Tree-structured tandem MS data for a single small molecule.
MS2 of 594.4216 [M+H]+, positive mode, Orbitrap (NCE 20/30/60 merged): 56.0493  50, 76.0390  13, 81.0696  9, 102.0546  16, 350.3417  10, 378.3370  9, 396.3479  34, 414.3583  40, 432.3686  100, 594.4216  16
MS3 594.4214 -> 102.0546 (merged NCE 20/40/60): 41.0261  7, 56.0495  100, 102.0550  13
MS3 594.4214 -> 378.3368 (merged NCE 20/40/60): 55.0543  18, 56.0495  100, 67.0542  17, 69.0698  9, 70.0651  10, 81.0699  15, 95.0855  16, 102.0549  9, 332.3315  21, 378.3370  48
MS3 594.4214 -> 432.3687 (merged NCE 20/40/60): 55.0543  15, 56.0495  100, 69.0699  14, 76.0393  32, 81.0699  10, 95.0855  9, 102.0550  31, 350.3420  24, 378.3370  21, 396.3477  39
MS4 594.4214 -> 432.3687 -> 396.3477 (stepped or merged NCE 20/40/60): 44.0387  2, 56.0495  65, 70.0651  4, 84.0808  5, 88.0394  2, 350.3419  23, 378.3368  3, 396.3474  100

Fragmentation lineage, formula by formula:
C30H60NO10+ -(C26H52O8)-> C4H8NO2+
C30H60NO10+ -(C6H16O8)-> C24H44NO2+
C30H60NO10+ -(C6H10O5)-> C24H50NO5+ -(H4O2)-> C24H46NO3+
Formula	C30H59NO10
Smiles	CC(O)C(CCCCCCCCCCCCCCCCC(O)C(C)NCC(=O)O)OC1OC(CO)C(O)C(O)C1O
